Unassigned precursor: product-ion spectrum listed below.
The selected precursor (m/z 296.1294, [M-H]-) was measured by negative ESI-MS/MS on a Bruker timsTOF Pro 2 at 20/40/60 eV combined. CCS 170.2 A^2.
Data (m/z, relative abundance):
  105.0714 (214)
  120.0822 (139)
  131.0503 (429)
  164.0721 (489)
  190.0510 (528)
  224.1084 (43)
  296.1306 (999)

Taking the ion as [M-H]-, the neutral mass is 296.1294 + 1.0073 = 297.1367 Da.
For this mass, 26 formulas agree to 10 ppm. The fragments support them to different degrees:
C18H19NO3 +0.6 ppm, 100%
C8H17F2N7O3 +2.0 ppm, 100%
C13H20ClN5O +3.5 ppm, 100%
C12H20N5O2P +4.1 ppm, 100%
Fragment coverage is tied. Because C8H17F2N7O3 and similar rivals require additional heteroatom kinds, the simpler C18H19NO3 is chosen (+0.6 ppm; RDBE 10).
Fragment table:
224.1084 C15H14NO-, loss of C3H4O2
190.0510 C10H8NO3-, loss of C8H10
164.0721 C9H10NO2-, loss of C9H8O
131.0503 C9H7O-, loss of C9H11NO2
120.0822 C8H10N-, loss of C10H8O3
105.0714 C8H9-, loss of C10H9NO3
For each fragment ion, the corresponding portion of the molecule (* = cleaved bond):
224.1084 *c1ccc(NC(=O)Cc2cccc(C)c2)cc1
190.0510 *C(=O)Nc1ccc(CCC(=O)O)cc1
164.0721 *Nc1ccc(CCC(=O)O)cc1
131.0503 *C(=O)Cc1cccc(C)c1
Output: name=3-{4-[2-(3-methylphenyl)acetamido]phenyl}propanoic acid; formula=C18H19NO3; smiles=Cc1cccc(CC(=O)Nc2ccc(CCC(=O)O)cc2)c1
